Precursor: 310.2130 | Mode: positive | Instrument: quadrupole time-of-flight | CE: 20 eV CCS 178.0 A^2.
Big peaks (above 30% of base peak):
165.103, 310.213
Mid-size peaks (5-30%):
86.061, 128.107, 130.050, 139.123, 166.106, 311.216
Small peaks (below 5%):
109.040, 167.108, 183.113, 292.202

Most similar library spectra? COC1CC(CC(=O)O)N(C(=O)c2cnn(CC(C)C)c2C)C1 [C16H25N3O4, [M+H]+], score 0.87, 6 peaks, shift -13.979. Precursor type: [M+H]+. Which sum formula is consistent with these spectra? C16H27N3O3. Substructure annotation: amide; alcohol; morpholine; pyrazole. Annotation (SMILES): CCCCn1cc(C(=O)N2CCOCC2CC(C)O)c(C)n1. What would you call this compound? 1-[4-(1-butyl-3-methyl-1H-pyrazole-4-carbonyl)morpholin-3-yl]propan-2-ol.
